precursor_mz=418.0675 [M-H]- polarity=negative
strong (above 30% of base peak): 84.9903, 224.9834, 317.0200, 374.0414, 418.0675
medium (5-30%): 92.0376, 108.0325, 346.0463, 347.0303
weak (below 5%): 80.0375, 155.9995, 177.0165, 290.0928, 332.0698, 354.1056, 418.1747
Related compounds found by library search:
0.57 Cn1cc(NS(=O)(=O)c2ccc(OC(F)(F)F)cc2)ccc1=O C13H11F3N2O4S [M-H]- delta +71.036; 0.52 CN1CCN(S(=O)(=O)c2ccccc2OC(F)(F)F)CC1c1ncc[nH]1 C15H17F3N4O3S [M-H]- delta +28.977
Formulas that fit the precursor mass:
C21H13N3O7 (-1.4 ppm), C20H16F2NO5P (+3.2 ppm), C16H16F3N3O5S (-3.6 ppm); 121 CHNOPSFCl formulas within 5 ppm
Neutral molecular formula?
C16H16F3N3O5S
Suggested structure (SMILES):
CC(O)CNC(=O)c1ncc(S(=O)(=O)c2ccc(OC(F)(F)F)cc2)cc1N
MS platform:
Orbitrap ID-X
CE:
stepped or merged NCE 20/30/60
